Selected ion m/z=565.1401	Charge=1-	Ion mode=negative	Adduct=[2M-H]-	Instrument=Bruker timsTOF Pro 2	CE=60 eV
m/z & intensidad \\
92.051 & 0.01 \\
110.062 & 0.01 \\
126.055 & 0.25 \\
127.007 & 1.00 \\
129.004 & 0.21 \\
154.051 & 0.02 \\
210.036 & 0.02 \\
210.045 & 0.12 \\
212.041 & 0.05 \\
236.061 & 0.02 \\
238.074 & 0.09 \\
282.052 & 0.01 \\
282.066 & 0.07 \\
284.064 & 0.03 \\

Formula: C12H14ClN3O3
Fragments: 238.074 C11H13ClN3O-; 210.045 C9H9ClN3O-; 127.007 C5H4ClN2-
Smiles: C(C(=O)Nc1ccc(Cl)cn1)N1CCCC1C(=O)O
